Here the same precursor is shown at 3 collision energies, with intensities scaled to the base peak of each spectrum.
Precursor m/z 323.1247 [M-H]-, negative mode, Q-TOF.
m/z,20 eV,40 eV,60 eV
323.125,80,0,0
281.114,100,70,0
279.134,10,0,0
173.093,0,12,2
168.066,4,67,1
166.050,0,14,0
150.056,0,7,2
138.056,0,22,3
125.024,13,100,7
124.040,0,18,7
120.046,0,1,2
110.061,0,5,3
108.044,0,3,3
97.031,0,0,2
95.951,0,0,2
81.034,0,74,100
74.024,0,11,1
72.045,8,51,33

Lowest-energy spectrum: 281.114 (C13H17N2O5-) on top. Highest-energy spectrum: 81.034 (C5H5O-) on top.
- What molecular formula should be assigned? C15H20N2O6
- What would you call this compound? 2-(N-{[4-(2-methylfuran-3-carbonyl)morpholin-2-yl]methyl}acetamido)acetic acid
- Candidate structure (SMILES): C1COC(CN(CC(=O)O)C(C)=O)CN1C(=O)c1ccoc1C
